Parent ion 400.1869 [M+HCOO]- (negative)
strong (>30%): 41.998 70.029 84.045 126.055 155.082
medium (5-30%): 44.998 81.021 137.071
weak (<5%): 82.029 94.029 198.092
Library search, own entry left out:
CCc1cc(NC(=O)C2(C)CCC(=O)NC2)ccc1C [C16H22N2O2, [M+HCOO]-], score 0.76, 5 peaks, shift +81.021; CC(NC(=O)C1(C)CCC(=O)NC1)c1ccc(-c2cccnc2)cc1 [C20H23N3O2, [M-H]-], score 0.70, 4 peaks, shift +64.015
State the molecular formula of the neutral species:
C20H25N3O3
Write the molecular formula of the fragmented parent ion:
C21H26N3O5-
Peak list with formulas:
155.082 C7H11N2O2-, 137.071 C7H9N2O-, 126.055 C6H8NO2-, 84.045 C4H6NO-, 81.021 C4H3NO-, 70.029 C3H4NO-, 41.998 CNO-
Is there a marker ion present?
41.998 = cyanate
Top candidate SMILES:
CC1(C(=O)NC2CC(=O)N(C3CC3c3ccccc3)C2)CCC(=O)NC1
Instrument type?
Orbitrap ID-X
CE:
NCE 60
